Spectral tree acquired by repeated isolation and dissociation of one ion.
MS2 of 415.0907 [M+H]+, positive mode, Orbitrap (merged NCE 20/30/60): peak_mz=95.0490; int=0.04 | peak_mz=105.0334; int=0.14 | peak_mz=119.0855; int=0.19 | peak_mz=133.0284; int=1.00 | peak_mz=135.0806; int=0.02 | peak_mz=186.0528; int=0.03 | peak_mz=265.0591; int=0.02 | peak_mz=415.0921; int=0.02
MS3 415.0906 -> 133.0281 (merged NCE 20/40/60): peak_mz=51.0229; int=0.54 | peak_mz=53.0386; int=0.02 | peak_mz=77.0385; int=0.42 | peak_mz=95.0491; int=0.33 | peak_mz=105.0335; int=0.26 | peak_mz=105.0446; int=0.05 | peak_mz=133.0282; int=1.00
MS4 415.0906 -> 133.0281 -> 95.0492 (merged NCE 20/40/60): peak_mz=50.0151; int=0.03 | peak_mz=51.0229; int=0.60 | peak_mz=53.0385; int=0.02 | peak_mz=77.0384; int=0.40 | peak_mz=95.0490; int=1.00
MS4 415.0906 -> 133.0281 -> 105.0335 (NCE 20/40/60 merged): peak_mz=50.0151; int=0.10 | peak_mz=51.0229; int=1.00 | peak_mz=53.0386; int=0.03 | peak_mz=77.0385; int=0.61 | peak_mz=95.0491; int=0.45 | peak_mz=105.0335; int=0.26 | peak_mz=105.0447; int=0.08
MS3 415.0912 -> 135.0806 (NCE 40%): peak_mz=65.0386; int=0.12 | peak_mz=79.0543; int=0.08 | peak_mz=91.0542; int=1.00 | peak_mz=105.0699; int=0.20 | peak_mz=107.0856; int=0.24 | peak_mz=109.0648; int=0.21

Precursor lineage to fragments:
C21H14F3N2O4+ -(C13H9F3N2O2)-> C8H5O2+ -(CO)-> C7H5O+
FORMULA	C21H13F3N2O4
SMILES	O=C1OC(OC(=O)c2cccnc2Nc2cccc(C(F)(F)F)c2)c2ccccc21
NAME	Talniflumate
